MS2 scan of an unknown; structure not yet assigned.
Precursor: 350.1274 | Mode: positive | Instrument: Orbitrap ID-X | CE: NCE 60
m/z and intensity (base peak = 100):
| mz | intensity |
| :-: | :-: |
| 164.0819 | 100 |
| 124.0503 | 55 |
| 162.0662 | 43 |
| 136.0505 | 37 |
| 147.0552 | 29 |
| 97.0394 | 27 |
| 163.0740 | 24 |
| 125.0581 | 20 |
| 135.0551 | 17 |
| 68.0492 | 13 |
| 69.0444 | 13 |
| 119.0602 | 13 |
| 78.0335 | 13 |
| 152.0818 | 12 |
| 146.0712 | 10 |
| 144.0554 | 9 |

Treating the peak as [M+H]+ leaves a neutral of 350.1274 - 1.0073 = 349.1201 Da.
The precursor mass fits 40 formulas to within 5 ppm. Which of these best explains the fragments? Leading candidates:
C15H19N5O3S -2.1 ppm, 100%
C17H20ClN3O3 +2.3 ppm, 100%
C16H20N3O4P +2.8 ppm, 100%
C13H13F2N9O -2.8 ppm, 100%
C23H15N3O -4.0 ppm, 100%
NOTE: C15H19N5O3S and C23H15N3O tie on coverage -> reporting C15H19N5O3S (-2.1 ppm, RDBE 9)
Taking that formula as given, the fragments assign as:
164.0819 C8H10N3O+, loss of C7H10N2O2S
163.0740 C8H9N3O+, loss of C7H11N2O2S
162.0662 C8H8N3O+, loss of C7H12N2O2S
147.0552 C8H7N2O+, loss of C7H13N3O2S
136.0505 C6H6N3O+, loss of C9H14N2O2S
124.0503 C5H6N3O+, loss of C10H14N2O2S
97.0394 C4H5N2O+, loss of C11H15N3O2S
Record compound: N-[1-(3-ETHOXYPYRAZIN-2-YL)PYRROLIDIN-3-YL]PYRIDINE-3-SULFONAMIDE [C15H19N5O3S] CCOc1nccnc1N1CCC(NS(=O)(=O)c2cccnc2)C1
